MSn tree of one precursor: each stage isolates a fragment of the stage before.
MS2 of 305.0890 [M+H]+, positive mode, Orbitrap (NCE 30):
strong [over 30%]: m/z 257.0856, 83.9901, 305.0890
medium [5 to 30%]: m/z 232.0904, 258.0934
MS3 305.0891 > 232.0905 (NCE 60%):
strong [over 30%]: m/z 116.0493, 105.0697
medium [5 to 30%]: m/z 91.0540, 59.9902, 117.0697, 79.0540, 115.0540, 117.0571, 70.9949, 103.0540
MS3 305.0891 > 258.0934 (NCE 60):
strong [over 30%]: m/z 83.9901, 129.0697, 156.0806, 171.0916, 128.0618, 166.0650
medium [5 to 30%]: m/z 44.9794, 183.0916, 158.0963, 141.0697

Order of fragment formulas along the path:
C14H17N4S2+ -(CH3S)-> C13H14N4S+
Question: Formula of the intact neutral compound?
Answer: C14H16N4S2
Question: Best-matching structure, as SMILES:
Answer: CSCc1nnc2sc(CCCc3ccccc3)nn12
